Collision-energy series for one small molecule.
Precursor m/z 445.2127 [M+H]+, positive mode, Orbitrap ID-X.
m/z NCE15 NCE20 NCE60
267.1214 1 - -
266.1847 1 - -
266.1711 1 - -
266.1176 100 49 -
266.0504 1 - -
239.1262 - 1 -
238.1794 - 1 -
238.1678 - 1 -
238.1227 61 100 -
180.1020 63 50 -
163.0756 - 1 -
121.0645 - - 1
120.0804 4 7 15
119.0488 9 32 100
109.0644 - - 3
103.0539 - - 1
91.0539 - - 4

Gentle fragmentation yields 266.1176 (C17H16NO2+) as the main ion, while stronger fragmentation makes 119.0488 (C8H7O+) the main ion.
Question: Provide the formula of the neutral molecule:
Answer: C27H28N2O4
Question: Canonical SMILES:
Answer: c1(C)ccc(C(=O)NC(Cc2ccccc2)C(=O)NC(Cc2ccccc2)C(=O)OC)cc1
